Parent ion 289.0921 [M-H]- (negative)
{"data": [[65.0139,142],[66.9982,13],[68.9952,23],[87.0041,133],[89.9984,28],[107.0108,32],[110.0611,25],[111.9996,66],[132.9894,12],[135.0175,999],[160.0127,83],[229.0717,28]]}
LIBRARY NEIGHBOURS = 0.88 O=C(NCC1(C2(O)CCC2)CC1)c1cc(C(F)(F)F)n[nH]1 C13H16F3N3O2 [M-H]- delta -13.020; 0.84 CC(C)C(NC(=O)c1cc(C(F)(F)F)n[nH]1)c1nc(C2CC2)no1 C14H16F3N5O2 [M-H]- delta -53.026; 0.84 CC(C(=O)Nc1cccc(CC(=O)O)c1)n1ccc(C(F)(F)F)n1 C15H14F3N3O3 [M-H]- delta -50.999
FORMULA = C11H13F3N4O2
PRECURSOR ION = C11H12F3N4O2-
FRAGMENTS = 160.0127 C5HF3N3-, 135.0175 C4H2F3N2-, 65.0139 C3HN2-
NAME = 1-[3-(trifluoromethyl)-1H-pyrazole-5-carbonyl]piperidine-3-carboxamide
SMILES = NC(=O)C1CCCN(C(=O)c2cc(C(F)(F)F)[nH]n2)C1
INSTRUMENT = Bruker timsTOF Pro 2
COLLISION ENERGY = 60 eV
CCS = 158.3
